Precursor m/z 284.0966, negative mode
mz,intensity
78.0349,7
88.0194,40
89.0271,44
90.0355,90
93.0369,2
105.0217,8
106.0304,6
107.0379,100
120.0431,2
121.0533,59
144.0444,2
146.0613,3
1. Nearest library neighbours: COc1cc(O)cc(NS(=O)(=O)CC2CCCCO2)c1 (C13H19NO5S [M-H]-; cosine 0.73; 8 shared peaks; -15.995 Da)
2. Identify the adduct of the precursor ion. [M-H]-
3. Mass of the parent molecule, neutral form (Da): 285.1035
4. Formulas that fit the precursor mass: C13H19NO4S (+1.4 ppm), C8H20ClN5O2S (+4.4 ppm), C14H20FNS2 (+6.2 ppm), C13H20ClN3S (-9.7 ppm), C11H18F3NO2S (+10.0 ppm); 28 CHNOPSFCl formulas within 10 ppm
5. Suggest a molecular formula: C13H19NO4S
6. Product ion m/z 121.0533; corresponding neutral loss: C6H11O3S
7. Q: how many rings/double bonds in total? 5
8. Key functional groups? methoxy; aniline nitrogen; sulfonamide; benzene ring
9. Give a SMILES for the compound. COc1cccc(NS(=O)(=O)CC2CCCCO2)c1
10. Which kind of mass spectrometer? Bruker timsTOF Pro 2
11. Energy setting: 60 eV
12. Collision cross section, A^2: 167.1
